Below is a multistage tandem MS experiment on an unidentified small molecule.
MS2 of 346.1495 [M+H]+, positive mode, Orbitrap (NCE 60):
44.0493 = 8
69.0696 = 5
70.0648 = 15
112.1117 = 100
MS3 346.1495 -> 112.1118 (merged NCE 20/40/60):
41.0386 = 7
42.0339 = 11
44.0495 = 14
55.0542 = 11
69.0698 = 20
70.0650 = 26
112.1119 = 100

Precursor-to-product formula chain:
C17H21FN5S+ -(C10H7FN4S)-> C7H14N+
FORMULA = C17H20FN5S
SMILES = c1cc(C2=Nn3c(CN4CCC(C)CC4)nnc3SC2)ccc1F
